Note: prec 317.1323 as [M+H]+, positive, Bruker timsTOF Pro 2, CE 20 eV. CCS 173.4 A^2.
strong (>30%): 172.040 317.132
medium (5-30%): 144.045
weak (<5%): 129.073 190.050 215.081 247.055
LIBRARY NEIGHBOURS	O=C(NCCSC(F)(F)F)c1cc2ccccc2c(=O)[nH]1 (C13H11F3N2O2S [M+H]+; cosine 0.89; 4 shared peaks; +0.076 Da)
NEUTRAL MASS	316.1245
CANDIDATE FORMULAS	C10H20N8S2 (-0.7 ppm), C11H19F3N2O5 (+1.3 ppm), C17H20N2O2S (+1.5 ppm), C16H25ClO2S (-4.3 ppm); 52 CHNOPSFCl formulas within 10 ppm
FORMULA	C17H20N2O2S
FRAGMENTS	172.040 C10H6NO2+, 144.045 C9H6NO+
SMILES	CC(C)C1CN(C(=O)c2cc3ccccc3c(=O)[nH]2)CCS1
